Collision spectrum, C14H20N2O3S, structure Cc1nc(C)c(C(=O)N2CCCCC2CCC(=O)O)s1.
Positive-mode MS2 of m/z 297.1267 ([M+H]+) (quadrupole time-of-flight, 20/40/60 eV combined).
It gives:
big peaks [above 30% of base peak]: 140.0174 [C6H6NOS+] 297.1272 [C14H21N2O3S+] | mid-size peaks [5-30%]: 70.9953 81.0702 [C6H9+] 95.0862 [C7H11+] 112.0224 [C5H6NS+] 114.0381 [C5H8NS+] 123.0810 [C8H11O+] 138.0921 [C8H12NO+] 140.1079 [C8H14NO+] 166.0871 [C9H12NO2+] | small peaks [below 5%]: 67.0547 [C5H7+] 73.0110 79.0546 [C6H7+] 93.0703 [C7H9+]
